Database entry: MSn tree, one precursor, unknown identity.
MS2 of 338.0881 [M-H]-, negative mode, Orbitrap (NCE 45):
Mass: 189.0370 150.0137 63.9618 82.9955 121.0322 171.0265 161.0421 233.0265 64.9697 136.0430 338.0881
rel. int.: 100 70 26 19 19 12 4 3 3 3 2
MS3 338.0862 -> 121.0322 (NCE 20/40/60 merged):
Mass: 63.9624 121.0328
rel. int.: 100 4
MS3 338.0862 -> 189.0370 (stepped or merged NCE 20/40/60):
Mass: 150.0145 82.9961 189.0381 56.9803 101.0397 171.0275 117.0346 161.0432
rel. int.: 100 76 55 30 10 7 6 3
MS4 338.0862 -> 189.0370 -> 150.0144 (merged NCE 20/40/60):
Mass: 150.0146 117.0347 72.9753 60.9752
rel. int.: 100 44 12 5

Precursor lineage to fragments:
C16H20NO3S2- -(C12H11NOS)-> C4H9O2S-
C16H20NO3S2- -(C5H11NO2S)-> C11H9OS- -(C3H3)-> C8H6OS-
Question: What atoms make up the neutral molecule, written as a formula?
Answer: C16H21NO3S2
Question: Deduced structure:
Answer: CC(C)CS(=O)(=O)NCc1ccc(C(O)c2ccccc2)s1
